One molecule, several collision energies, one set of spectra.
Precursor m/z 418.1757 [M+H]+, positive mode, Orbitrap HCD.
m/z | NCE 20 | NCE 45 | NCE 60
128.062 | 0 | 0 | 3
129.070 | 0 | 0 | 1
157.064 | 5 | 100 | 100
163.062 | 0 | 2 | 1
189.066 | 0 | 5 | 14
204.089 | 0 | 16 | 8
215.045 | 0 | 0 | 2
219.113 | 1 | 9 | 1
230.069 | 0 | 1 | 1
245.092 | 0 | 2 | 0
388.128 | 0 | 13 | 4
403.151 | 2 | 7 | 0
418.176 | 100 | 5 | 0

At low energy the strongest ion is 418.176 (C24H24N3O4+), but at high energy 157.064 (C11H9O+) outgrows it.
Empirical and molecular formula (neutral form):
C24H23N3O4
Identify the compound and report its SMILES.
COc1ccc(OC)c(-c2cc(C(=O)NCc3ccc(-c4ccoc4)cc3)n(C)n2)c1
